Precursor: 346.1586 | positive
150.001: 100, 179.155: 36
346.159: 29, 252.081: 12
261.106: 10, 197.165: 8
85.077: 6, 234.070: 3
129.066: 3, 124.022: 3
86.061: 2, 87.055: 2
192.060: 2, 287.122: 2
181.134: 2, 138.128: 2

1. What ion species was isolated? [M+H]+
2. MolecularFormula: C18H23N3O2S
3. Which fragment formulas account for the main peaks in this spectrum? 252.081 C11H14N3O2S+; 179.155 C11H19N2+; 150.001 C7H4NOS+
4. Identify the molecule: 1-(4-{4H-thieno[3,2-b]pyrrole-2-carbonyl}-1,4-diazaspiro[5.5]undecan-1-yl)ethan-1-one
5. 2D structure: CC(=O)N1CCN(C(=O)c2cc3[nH]ccc3s2)CC12CCCCC2
6. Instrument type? Bruker timsTOF Pro 2
7. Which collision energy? 20 eV
8. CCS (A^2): 182.2
